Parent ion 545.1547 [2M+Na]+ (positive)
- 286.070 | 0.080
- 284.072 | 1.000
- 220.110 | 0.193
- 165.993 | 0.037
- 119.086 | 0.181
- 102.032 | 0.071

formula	C14H15NO2S
groups	sulfone, benzene ring, pyridine
smiles	Cc1ccc(CS(=O)(=O)c2ccccn2)cc1C
instrument	Bruker timsTOF Pro 2
collision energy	20/40/60 eV combined
ccs	213.3
